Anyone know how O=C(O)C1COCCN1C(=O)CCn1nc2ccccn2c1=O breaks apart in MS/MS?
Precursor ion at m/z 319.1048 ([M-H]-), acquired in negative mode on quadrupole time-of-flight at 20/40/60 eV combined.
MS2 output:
134.036 999
184.062 314
71.015 71
130.050 44
206.057 33
106.030 30
319.105 27
78.035 20
CCS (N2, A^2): 175.0
